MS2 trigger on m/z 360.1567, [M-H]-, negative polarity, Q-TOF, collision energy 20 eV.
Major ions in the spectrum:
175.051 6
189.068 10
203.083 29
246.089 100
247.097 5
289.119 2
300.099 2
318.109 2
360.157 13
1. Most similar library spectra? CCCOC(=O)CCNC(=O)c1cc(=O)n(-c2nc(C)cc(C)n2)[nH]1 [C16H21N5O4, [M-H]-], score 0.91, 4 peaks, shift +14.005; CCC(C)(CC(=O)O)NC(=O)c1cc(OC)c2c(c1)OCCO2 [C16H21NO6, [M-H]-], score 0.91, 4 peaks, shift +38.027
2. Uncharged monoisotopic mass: 361.1638
3. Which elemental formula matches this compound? C18H23N3O5
4. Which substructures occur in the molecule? ester; amide; benzene ring; pyrimidine
5. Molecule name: propan-2-yl 3-[2-(3-ethyl-2,4-dioxo-1,2,3,4-tetrahydroquinazolin-1-yl)acetamido]propanoate
6. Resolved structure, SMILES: CCn1c(=O)c2ccccc2n(CC(=O)NCCC(=O)OC(C)C)c1=O
